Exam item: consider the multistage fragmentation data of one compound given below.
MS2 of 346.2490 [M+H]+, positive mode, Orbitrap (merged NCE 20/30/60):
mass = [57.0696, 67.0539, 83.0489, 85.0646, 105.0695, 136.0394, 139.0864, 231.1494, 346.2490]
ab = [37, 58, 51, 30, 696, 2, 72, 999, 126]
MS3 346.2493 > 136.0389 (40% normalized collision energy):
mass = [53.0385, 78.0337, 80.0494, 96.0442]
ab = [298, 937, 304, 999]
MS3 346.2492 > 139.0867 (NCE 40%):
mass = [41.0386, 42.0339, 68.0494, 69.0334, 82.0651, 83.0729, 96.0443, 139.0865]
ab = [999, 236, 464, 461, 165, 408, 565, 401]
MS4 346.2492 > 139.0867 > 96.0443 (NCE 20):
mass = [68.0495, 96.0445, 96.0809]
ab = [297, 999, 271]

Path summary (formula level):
C20H32N3O2+ -(C13H26N2)-> C7H6NO2+
C20H32N3O2+ -(C13H21NO)-> C7H11N2O+ -(C2H5N)-> C5H6NO+
{"formula": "C20H31N3O2", "smiles": "CN(C(=O)NCC1CCN(CCc2ccccc2)C1)C1CCOCC1"}
